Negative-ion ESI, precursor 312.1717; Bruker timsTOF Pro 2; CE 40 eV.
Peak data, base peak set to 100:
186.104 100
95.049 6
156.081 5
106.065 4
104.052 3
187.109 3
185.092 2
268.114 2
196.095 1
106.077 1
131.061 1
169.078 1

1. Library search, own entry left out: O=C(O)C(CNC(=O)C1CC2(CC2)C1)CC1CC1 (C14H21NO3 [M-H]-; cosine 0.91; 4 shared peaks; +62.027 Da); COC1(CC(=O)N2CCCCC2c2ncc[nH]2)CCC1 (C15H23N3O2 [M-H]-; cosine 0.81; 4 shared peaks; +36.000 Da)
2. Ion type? [M-H]-
3. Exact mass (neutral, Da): 313.1790
4. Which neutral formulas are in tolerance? C18H23N3O2 (-0.2 ppm), C15H27ClF3N (+1.8 ppm), C8H24FN9OS (-6.0 ppm); 26 CHNOPSFCl formulas within 10 ppm
5. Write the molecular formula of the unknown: C18H23N3O2
6. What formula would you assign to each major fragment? 186.104 C11H12N3-; 156.081 C11H10N-; 106.065 C7H8N-; 95.049 C6H7O-
7. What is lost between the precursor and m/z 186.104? C7H10O2
8. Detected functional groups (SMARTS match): amide; alcohol; benzene ring; pyrazole
9. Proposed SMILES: Cc1ccc(-n2nc(NC(=O)C(C)(O)C3CCC3)cc2C)cc1
10. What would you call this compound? 2-cyclobutyl-2-hydroxy-N-[5-methyl-1-(4-methylphenyl)-1H-pyrazol-3-yl]propanamide
